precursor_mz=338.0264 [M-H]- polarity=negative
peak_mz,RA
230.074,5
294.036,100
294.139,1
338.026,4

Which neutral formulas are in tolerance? C15H14ClNO4S (+1.4 ppm), C9H14Cl2F3N3O3 (-8.1 ppm), C14H11FNO6P (+8.5 ppm); 107 CHNOPSFCl formulas within 10 ppm. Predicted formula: C15H14ClNO4S. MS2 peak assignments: 294.036 C14H13ClNO2S-. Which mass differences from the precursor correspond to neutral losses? CO2 (carbon dioxide) to 294.036. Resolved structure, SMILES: Cc1cc(Cl)ccc1S(=O)(=O)Nc1cccc(CC(=O)O)c1. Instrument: Bruker timsTOF Pro 2. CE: 20 eV. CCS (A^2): 173.6.
